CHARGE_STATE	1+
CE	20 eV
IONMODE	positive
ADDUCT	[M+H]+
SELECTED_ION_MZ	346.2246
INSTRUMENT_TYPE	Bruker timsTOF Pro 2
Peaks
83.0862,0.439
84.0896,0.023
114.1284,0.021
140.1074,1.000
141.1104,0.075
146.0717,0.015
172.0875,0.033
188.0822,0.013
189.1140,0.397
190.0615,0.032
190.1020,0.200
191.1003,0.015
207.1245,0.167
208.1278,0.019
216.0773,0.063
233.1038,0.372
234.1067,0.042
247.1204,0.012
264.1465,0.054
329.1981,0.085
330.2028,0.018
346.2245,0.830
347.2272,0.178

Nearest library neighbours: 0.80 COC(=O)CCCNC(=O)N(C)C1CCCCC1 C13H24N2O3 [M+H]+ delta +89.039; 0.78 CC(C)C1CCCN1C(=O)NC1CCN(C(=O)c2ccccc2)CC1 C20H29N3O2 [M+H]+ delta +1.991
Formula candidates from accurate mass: C9H29FN9O2P (+2.1 ppm), C18H27N5O2 (+2.5 ppm), C18H35NOS2 (+3.8 ppm), C13H28ClN9 (+4.9 ppm), C13H25F2N9 (-8.0 ppm); 18 CHNOPSFCl formulas within 10 ppm
Predicted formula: C18H27N5O2
Precursor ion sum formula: C18H28N5O2+
Assign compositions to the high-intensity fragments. 329.1981 C18H25N4O2+; 264.1465 C12H18N5O2+; 233.1038 C11H13N4O2+; 216.0773 C11H10N3O2+; 207.1245 C10H15N4O+; 189.1140 C10H13N4+; 140.1074 C8H14NO+; 83.0862 C6H11+
Compound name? 4-(3-carbamoylpyridin-2-yl)-N-cyclohexyl-N-methylpiperazine-1-carboxamide
Annotated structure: CN(C(=O)N1CCN(c2ncccc2C(N)=O)CC1)C1CCCCC1
